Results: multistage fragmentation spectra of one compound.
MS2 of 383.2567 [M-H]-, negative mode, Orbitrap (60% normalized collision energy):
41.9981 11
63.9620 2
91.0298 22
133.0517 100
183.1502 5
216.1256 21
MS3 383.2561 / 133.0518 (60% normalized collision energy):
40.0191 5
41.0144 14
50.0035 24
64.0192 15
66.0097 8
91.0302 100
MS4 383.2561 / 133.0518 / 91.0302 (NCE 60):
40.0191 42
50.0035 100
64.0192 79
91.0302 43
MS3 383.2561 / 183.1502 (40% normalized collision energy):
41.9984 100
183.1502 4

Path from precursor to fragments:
C21H31N6O-, minus C15H26N2O gives C6H5N4-, minus CH2N2 gives C5H3N2-
C21H31N6O-, minus C11H12N4 gives C10H19N2O-
FORMULA	C21H32N6O
SMILES	CC(C)CN1CCCC(C(=O)NCC(Nc2ncnn3cccc23)C2CC2)C1
